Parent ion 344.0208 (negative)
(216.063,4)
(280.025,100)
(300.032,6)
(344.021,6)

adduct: [M-H]-
candidate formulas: C14H10F3NO4S (-0.5 ppm), C8H11F3N5O3PS (+2.4 ppm), C17H12FNO2S2 (-3.7 ppm), C12H9F6NO2S (+6.5 ppm); 112 CHNOPSFCl formulas within 10 ppm
formula: C14H10F3NO4S
fragments: 300.032 C13H9F3NO2S-; 280.025 C13H8F2NO2S-
smiles: O=C(O)Cc1cccc(NS(=O)(=O)c2c(F)cc(F)cc2F)c1
instrument: Bruker timsTOF Pro 2
collision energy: 20 eV
ccs: 167.6
